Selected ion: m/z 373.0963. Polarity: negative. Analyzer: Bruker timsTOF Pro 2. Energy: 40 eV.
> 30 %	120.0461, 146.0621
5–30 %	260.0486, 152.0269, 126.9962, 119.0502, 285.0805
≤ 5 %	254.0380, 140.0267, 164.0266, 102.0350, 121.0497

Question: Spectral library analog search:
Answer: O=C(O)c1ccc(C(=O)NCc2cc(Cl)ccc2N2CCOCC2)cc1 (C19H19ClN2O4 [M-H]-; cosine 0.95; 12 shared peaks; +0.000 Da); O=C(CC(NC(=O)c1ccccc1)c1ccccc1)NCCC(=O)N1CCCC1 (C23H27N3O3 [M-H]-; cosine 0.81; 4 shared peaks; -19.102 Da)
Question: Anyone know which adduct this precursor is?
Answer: [M-H]-
Question: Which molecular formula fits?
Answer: C19H19ClN2O4
Question: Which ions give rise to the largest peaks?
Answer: 260.0486 C14H11ClNO2-; 152.0269 C8H7ClN-; 146.0621 C9H8NO-; 120.0461 C7H6NO-; 119.0502 C8H7O-
Question: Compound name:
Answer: 3-({[5-chloro-2-(morpholin-4-yl)phenyl]methyl}carbamoyl)benzoic acid
Question: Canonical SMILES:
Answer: O=C(O)c1cccc(C(=O)NCc2cc(Cl)ccc2N2CCOCC2)c1
